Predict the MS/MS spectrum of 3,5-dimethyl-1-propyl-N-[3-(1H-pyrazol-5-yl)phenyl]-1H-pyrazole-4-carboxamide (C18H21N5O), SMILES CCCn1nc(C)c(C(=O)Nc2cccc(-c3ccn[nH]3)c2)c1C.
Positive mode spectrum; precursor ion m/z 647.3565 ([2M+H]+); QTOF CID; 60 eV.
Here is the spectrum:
major (> 30 %): 165.1030	324.1825 | moderate (5–30 %): 139.1239	123.0560 | minor (≤ 5 %): 97.0772
